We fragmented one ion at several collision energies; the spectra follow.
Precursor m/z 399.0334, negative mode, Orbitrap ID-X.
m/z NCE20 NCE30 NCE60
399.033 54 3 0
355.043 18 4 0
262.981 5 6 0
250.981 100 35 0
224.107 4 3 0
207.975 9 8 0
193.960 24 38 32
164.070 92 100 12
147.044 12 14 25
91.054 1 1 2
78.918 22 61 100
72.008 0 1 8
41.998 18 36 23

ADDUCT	[M-H]-
FRAGMENTS	355.043 C18H16BrN2O-, 250.981 C10H8BrN2O-, 193.960 C8H5BrN-, 164.070 C9H10NO2-, 41.998 CNO-
FORMULA	C19H17BrN2O3
CLASS	Organic acids and derivatives > Carboxylic acids and derivatives > Amino acids, peptides, and analogues
SMILES	O=C(Cn1ccc2c(Br)cccc21)NC(Cc1ccccc1)C(=O)O
